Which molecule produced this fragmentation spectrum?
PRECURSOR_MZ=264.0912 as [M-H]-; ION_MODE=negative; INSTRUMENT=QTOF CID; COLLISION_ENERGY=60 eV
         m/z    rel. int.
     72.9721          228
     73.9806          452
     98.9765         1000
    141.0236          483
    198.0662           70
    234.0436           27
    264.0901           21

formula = C13H16ClN3O
smiles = O=C(c1[nH]nc(C2CC2)c1Cl)N1CC2CCC1C2
